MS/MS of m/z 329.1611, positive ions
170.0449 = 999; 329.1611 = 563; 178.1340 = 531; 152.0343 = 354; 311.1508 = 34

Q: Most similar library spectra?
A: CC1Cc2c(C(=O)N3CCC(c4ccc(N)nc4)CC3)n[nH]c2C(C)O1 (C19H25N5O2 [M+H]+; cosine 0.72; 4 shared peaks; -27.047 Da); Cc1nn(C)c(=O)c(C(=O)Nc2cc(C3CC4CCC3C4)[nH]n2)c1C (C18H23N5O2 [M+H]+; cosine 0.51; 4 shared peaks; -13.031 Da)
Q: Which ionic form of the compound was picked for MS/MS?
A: [M+H]+
Q: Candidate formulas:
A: C17H20N4O3 (+0.9 ppm), C15H22F2N4S (+1.5 ppm), C10H26ClN6O2P (-1.6 ppm), C14H27ClF2N2S (-4.1 ppm); 23 CHNOPSFCl formulas within 5 ppm
Q: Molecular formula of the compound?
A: C17H20N4O3
Q: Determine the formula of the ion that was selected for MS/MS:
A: C17H21N4O3+
Q: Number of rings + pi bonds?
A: 10
Q: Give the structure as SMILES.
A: COc1cc[nH]c(=O)c1C(=O)Nc1cc(C2CC3CCC2C3)[nH]n1
Q: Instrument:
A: Orbitrap ID-X
Q: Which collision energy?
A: NCE 20
